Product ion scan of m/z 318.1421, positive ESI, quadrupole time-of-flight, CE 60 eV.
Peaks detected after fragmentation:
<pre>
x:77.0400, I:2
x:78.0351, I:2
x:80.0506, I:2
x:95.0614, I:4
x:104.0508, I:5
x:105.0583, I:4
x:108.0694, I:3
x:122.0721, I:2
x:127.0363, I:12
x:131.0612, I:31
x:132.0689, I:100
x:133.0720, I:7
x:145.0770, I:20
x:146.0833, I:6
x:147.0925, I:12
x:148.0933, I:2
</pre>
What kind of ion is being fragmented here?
[M+H]+
Give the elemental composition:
C17H17F2N3O
Suggested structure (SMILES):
c1(CC(=O)NC(c2nccc(C)n2)C2CC2)ccc(F)c(F)c1
